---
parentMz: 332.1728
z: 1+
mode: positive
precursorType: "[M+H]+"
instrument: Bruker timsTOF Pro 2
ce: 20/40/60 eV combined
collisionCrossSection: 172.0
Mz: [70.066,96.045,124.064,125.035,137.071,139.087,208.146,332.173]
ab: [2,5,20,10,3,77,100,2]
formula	C16H21N5O3
smiles	Cc1cc(NC(=O)N2CCC(Oc3cccnc3N(C)C)C2)no1
name	3-{[2-(dimethylamino)pyridin-3-yl]oxy}-N-(5-methyl-1,2-oxazol-3-yl)pyrrolidine-1-carboxamide
